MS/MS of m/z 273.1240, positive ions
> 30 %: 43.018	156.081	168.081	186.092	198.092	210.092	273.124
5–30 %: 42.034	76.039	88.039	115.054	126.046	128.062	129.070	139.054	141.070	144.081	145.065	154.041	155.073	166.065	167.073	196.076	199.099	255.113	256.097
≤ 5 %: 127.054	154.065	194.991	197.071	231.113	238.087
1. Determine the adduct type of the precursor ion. [M+H]+
2. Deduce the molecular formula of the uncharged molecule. C15H16N2O3
3. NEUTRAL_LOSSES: C2H5NO2 (glycine) to 198.092
4. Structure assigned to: L-ANAP
5. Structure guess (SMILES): CC(=O)c1ccc2cc(NCC(N)C(=O)O)ccc2c1
6. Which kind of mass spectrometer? Orbitrap ID-X, MSn scans merged into one pseudo-MS2
7. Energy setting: stepped or merged NCE 20/30/40/60
